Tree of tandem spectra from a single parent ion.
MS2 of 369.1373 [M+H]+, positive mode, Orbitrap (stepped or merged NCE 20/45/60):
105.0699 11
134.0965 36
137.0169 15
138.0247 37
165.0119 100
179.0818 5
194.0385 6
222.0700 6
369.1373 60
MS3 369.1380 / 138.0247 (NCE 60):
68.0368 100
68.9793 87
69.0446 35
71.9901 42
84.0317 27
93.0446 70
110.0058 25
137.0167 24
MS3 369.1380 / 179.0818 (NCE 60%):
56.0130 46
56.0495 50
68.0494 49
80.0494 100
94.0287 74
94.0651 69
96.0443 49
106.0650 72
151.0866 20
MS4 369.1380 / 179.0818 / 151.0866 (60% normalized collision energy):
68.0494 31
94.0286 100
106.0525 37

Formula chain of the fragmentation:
C19H21N4O2S+, minus C13H15N2O2 gives C6H6N2S+
Formula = C19H20N4O2S
Smiles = O=C1NCCCN(C(=O)Cc2csc3nccn23)C1Cc1ccccc1
